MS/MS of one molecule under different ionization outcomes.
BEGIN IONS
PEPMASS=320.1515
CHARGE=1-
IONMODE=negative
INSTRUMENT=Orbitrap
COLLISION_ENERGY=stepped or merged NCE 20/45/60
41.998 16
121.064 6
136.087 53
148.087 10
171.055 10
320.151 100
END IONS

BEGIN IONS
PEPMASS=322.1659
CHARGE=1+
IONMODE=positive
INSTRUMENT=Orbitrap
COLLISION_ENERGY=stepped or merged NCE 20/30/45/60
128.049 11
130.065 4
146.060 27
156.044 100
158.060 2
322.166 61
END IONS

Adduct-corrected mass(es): 321.1588 from 320.1515 as [M-H]-; 321.1586 from 322.1659 as [M+H]+.
Question: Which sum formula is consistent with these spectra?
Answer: C18H19N5O
Question: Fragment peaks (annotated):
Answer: from the [M-H]- precursor, 171.055 C10H7N2O-, 148.087 C8H10N3-, 136.087 C7H10N3-, 121.064 C6H7N3-, 41.998 CNO-
Question: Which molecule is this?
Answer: 6-[4-(5-METHYL-4H-1,2,4-TRIAZOL-3-YL)PIPERIDINE-1-CARBONYL]QUINOLINE
Question: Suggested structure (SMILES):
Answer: n1[nH]c(C)nc1C1CCN(C(=O)c2ccc3ncccc3c2)CC1
